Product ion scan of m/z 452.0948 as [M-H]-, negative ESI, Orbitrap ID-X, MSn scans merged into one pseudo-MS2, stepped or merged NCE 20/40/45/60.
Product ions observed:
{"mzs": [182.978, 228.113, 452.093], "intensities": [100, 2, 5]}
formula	C22H20ClN5O2S
smiles	O=C(Cn1nc(C(=O)N2CCCCC2)c2ccccc21)Nc1nc2ccc(Cl)cc2s1
name	N~1~-(6-CHLORO-1,3-BENZOTHIAZOL-2-YL)-2-[3-(PIPERIDINOCARBONYL)-1H-INDAZOL-1-YL]ACETAMIDE
